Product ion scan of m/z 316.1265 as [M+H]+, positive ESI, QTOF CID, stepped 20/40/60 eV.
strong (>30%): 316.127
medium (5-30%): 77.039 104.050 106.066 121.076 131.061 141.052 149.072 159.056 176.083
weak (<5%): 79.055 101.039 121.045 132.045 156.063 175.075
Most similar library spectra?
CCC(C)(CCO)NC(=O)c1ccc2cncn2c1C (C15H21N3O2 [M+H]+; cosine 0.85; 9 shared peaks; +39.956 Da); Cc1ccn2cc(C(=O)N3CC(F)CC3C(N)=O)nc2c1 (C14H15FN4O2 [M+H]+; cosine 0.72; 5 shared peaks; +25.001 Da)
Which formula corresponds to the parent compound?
C17H15F2N3O
Composition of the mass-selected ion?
C17H16F2N3O+
Formula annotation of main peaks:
176.083 C9H10N3O+, 159.056 C9H7N2O+, 156.063 C8H8F2N+, 141.052 C8H7F2+, 121.045 C8H6F+
Resolved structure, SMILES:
Cc1c(C(=O)NC(C)c2ccc(F)cc2F)ccc2cncn12
